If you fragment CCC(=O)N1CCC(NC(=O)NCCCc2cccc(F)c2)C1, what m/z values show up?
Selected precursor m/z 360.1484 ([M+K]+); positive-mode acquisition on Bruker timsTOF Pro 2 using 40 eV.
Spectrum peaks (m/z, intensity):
strong (>30%): 87.0925 [C4H11N2+] 136.0400 [C7H6NO2+] 139.0316 179.0824 [C9H11N2O2+]
medium (5-30%): 103.0549 135.0562 204.1130 222.1246
Collision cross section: 185.3
